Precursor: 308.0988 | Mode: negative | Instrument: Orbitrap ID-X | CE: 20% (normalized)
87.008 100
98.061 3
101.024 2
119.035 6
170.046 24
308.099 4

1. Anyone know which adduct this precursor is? [M-H]-
2. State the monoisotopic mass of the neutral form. 309.1060
3. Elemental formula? C11H19NO9
4. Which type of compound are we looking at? Organooxygen compounds / Carbohydrates and carbohydrate conjugates
5. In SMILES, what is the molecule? CC(=O)NC1C(O)CC(O)(C(=O)O)OC1C(O)C(O)CO
6. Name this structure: N-acetylneuraminic acid
7. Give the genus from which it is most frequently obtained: Homo
